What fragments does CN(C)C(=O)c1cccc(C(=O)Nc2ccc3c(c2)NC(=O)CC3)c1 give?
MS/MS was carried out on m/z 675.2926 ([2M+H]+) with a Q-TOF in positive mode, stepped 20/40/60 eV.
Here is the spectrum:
86.025 5
265.099 26 C16H13N2O2+
293.092 100 C17H13N2O3+
338.148 41 C19H20N3O3+
Collision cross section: 197.8
